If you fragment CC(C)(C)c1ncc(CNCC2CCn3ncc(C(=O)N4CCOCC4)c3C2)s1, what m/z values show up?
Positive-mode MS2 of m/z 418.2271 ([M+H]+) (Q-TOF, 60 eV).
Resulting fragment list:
{"mass_to_charge": [137.043, 120.081, 154.069, 96.081, 139.044, 161.071, 142.069, 190.098, 93.070, 127.054, 77.039, 79.054, 91.055, 97.011, 106.065, 103.054, 80.050, 112.022, 162.103, 86.006],
 "rel_int": [100, 70, 54, 31, 19, 18, 13, 12, 11, 11, 8, 8, 7, 7, 6, 6, 6, 5, 5, 4],
 "annotation": ["C8H9S+", "C8H10N+", "C8H12NS+", "C6H10N+", "C7H9NS+", "C9H9N2O+", "C7H12NS+", "C10H12N3O+", "", "", "", "C6H7+", "", "", "C7H8N+", "", "C5H6N+", "C5H6NS+", "C9H12N3+", "C3H4NS+"]}
Collision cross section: 197.0
